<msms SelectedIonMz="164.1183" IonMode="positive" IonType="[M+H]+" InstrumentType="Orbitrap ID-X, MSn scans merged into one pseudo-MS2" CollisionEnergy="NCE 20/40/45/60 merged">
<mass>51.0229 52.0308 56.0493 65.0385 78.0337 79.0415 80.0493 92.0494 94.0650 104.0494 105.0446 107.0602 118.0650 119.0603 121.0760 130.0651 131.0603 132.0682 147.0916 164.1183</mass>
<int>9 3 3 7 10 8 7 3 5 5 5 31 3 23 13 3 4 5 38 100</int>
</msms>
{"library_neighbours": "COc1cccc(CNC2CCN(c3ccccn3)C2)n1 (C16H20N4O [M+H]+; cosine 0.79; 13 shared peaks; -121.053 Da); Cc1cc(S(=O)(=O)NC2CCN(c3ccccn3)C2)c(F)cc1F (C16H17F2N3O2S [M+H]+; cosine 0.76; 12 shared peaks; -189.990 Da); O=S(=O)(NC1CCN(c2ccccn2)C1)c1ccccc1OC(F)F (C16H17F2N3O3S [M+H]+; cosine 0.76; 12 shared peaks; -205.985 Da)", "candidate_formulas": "C9H13N3 (+0.5 ppm)", "formula": "C9H13N3", "rdbe": "5", "groups": "primary amine, pyridine, pyrrolidine", "smiles": "C1C(N)CCN1c1cccnc1"}
